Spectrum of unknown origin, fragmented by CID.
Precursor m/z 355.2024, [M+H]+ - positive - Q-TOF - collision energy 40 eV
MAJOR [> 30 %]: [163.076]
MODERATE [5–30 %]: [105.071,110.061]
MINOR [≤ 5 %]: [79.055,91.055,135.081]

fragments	163.076 C10H11O2+, 110.061 C6H8NO+, 105.071 C8H9+
formula	C21H26N2O3
rdbe	10
smiles	COc1c(C)cc(C(=O)N2CCC(Oc3ccncc3C)CC2)cc1C
